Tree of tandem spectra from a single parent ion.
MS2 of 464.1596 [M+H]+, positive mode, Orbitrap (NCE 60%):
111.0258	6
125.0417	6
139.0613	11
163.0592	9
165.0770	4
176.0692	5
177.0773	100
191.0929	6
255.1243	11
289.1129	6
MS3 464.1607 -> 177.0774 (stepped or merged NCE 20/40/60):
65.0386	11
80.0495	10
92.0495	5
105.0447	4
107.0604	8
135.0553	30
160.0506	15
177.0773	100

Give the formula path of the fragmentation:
C20H26N5O6S+ -(C12H17NO5S)-> C8H9N4O+
Question: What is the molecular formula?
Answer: C20H25N5O6S
Question: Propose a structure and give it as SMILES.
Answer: Cc1cc(C(=O)NC(CCC(=O)O)C(=O)O)sc1CCC1CNc2[nH]c(N)nc(=O)c2C1
Question: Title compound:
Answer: Pelitrexol
